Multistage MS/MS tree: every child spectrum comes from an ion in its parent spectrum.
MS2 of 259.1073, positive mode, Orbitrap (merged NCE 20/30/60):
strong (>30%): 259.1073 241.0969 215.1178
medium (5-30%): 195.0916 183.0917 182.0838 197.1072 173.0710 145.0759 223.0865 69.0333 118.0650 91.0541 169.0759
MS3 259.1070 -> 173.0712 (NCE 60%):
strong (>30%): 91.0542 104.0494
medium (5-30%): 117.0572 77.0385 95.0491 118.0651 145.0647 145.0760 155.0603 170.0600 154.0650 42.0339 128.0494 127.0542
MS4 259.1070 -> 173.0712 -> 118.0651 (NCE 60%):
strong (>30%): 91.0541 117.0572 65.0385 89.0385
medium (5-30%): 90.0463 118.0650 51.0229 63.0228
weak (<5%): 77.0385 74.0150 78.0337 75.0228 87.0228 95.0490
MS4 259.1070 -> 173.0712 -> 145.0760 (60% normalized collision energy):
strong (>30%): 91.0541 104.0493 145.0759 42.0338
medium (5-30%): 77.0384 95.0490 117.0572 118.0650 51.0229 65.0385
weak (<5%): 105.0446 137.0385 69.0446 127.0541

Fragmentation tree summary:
C14H15N2O3+ -(C4H6O2)-> C10H9N2O+ -(C2HNO)-> C8H8N+
C14H15N2O3+ -(C4H6O2)-> C10H9N2O+ -(CO)-> C9H9N2+
{"adduct": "[M+H]+", "formula": "C14H14N2O3", "smiles": "O=C(O)C1CCOC1c1nccn1-c1ccccc1"}
